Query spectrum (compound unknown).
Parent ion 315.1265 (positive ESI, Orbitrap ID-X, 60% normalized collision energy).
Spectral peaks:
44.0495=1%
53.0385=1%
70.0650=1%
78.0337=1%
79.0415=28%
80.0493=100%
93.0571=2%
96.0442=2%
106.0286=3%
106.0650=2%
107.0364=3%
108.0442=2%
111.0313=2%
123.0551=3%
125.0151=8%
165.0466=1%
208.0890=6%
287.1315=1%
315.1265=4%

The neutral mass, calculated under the [M+H]+ assumption, is 315.1265 - 1.0073 = 314.1192 Da.
formula_candidates=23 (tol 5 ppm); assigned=C18H19ClN2O; error=+2.0 ppm; rdbe=10
Subformula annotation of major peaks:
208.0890 C12H15ClN+, loss of C6H5NO
125.0151 C7H6Cl+, loss of C11H14N2O; chlorobenzyl
123.0551 C6H7N2O+, loss of C12H13Cl
80.0493 C5H6N+, loss of C13H14ClNO
79.0415 C5H5N+, loss of C13H15ClNO
Fragment-to-structure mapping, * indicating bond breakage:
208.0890 *N1CCCCC(c2ccc(Cl)cc2)C1
125.0151 *C(*)c1ccc(Cl)cc1
123.0551 *N(*)C(=O)c1ccncc1
80.0493 *c1ccncc1
The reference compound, c1cnccc1C(=O)N1CCCCC(c2ccc(Cl)cc2)C1, has the formula C18H19ClN2O.
